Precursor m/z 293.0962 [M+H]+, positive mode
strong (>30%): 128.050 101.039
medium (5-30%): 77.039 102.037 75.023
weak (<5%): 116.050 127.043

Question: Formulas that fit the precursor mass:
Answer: C11H17FN2O4S (-1.3 ppm), C9H11F3N6O2 (-2.2 ppm), C14H16N2O3S (+2.6 ppm), C10H15F2N4O2P (-3.9 ppm), C14H19ClF2S (+8.6 ppm); 46 CHNOPSFCl formulas within 10 ppm
Question: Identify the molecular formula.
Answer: C14H16N2O3S
Question: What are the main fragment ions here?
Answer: 128.050 C9H6N+; 102.037 C4H8NS+; 77.039 C6H5+
Question: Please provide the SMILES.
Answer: O=S(=O)(NCC1CCCO1)c1cccc2cccnc12
Question: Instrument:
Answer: Bruker timsTOF Pro 2
Question: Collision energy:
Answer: 60 eV
Question: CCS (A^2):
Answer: 159.5
